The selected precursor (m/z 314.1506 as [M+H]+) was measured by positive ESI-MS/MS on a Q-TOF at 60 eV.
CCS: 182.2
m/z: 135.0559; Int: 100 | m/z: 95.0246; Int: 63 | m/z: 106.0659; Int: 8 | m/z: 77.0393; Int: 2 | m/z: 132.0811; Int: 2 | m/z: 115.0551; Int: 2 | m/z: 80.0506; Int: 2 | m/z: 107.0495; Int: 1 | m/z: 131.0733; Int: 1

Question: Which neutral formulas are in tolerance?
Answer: C10H25ClN5O2P (-0.4 ppm), C17H19N3O3 (+2.2 ppm), C9H23N5O5S (+4.3 ppm), C11H20N7O2P (+5.5 ppm); 35 CHNOPSFCl formulas within 10 ppm
Question: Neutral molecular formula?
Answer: C17H19N3O3
Question: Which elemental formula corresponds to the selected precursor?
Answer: C17H20N3O3+
Question: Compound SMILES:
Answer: CC(Cc1ccc(NC(=O)c2cnn(C3CC3)c2)cc1)C(=O)O
Question: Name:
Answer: 3-[4-(1-cyclopropyl-1H-pyrazole-4-amido)phenyl]-2-methylpropanoic acid
